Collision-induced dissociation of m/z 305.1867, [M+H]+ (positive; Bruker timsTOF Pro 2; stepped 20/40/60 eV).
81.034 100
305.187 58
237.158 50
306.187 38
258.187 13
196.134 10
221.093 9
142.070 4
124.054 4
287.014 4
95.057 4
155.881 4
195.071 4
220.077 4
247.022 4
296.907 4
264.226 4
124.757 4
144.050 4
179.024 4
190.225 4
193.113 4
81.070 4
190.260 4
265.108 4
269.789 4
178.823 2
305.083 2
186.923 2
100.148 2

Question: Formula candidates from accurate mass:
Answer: C17H24N2O3 (+2.4 ppm), C16H29ClO3 (-3.6 ppm), C11H25N6O2P (+5.8 ppm), C17H27ClF2 (+8.2 ppm); 15 CHNOPSFCl formulas within 10 ppm
Question: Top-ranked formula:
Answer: C17H24N2O3
Question: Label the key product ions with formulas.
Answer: 237.158 C13H21N2O2+, 196.134 C11H18NO2+, 81.034 C5H5O+
Question: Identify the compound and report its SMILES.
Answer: CC1(C)CN(C(=O)C2CC(=O)N(Cc3ccco3)C2)C1(C)C
